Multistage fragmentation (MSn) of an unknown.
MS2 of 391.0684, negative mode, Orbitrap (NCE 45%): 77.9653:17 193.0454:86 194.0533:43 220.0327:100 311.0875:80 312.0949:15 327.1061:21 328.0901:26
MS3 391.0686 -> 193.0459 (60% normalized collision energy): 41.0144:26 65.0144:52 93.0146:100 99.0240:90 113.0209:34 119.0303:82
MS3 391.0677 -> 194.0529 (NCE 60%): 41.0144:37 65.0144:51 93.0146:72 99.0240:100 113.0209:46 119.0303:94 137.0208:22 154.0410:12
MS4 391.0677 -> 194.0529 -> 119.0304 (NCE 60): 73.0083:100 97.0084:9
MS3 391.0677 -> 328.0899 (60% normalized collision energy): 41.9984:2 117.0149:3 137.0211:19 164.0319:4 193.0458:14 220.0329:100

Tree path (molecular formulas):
C17H13F2N4O3S- -(C8H7NO3S)-> C9H6F2N3-
adduct: [M-H]-
formula: C17H14F2N4O3S
smiles: NS(=O)(=O)Cc1ccc(C(=O)Nc2cc(-c3cc(F)cc(F)c3)[nH]n2)cc1
